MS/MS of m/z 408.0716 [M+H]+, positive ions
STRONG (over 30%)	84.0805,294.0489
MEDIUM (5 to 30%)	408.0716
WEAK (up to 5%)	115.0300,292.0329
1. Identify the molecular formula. C18H19BrFN3O2
2. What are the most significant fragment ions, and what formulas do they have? 294.0489 C14H17BrNO+; 115.0300 C4H4FN2O+; 84.0805 C5H10N+
3. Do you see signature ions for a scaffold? 84.0805 = tetrahydropyridinium (piperidine type)
4. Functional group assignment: amide, benzene ring, piperidine, pyrimidine, aryl fluoride, aryl bromide
5. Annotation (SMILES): O=C(CCc1ccccc1Br)N1CCC(Oc2ncc(F)cn2)CC1
6. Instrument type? Orbitrap ID-X
7. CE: NCE 15%
